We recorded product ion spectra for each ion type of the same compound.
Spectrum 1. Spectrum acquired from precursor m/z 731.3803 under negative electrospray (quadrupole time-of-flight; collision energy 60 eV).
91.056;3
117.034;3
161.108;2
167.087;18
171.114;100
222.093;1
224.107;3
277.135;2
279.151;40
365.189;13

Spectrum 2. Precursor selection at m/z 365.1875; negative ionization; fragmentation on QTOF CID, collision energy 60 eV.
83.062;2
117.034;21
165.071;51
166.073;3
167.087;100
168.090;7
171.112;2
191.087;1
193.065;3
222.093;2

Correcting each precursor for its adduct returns 366.1938 from 731.3803 as [2M-H]-, 366.1948 from 365.1875 as [M-H]-.
Which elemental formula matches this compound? C22H26N2O3. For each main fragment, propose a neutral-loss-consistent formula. from the [M-H]- precursor, 193.065 C14H9O-, 167.087 C13H11-, 165.071 C13H9-, 117.034 C8H5O-. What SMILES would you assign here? CC(CC(=O)O)N1CCN(C(=O)C(c2ccccc2)c2ccccc2)CC1. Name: 3-[4-(2,2-diphenylacetyl)piperazin-1-yl]butanoic acid.
